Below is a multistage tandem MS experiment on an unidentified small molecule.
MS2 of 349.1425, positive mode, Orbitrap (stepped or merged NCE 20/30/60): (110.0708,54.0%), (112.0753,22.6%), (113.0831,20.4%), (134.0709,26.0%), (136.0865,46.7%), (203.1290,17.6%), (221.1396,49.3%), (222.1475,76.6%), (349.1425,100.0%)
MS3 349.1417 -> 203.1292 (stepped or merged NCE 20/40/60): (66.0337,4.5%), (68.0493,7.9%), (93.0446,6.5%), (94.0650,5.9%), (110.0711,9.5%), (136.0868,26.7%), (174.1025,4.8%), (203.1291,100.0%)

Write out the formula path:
C17H22ClN4O2+ -(C6H7ClO2)-> C11H15N4+
1. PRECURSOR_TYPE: [M+H]+
2. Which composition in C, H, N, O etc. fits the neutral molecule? C17H21ClN4O2
3. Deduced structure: Cc1ccc(NCCNC(=O)C(C)(C)Oc2ccc(Cl)cc2)nn1
